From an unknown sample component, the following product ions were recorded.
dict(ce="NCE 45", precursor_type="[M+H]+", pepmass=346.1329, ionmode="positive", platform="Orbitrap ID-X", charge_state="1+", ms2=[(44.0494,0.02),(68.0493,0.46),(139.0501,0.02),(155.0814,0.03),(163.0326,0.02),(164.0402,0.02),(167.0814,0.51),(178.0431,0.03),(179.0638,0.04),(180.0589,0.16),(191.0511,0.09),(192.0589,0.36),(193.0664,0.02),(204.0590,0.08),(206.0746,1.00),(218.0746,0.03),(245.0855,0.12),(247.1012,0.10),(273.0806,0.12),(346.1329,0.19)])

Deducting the [M+H]+ adduct from the precursor gives 346.1329 - 1.0073 = 345.1256 Da.
30 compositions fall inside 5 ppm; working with C16H19N5O2S (-0.9 ppm; RDBE 10).
So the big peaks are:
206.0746 C10H12N3S+, loss of C6H8N2O2
192.0589 C9H10N3S+, loss of C7H10N2O2
180.0589 C8H10N3S+, loss of C8H10N2O2
167.0814 C8H11N2O2+, loss of C8H9N3S
68.0493 C4H6N+, loss of C12H14N4O2S
Likely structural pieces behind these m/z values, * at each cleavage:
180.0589 *N(*)c1ncnc2sc(CC)cc12
167.0814 *CCN1C(=O)N(CC)C(=O)C1C*
Annotation: CCc1cc2c(N3CCN4C(=O)N(CC)C(=O)C4C3)ncnc2s1, C16H19N5O2S
